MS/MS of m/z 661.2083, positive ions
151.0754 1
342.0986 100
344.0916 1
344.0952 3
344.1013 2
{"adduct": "[2M+Na]+", "formula": "C14H17N5O2S", "groups": "amide, methoxy, piperazine, thiazole, pyrimidine", "smiles": "COc1ccnc(N2CCN(C(=O)c3csc(C)n3)CC2)n1", "instrument": "Bruker timsTOF Pro 2", "collision_energy": "40 eV", "ccs": "264.5"}
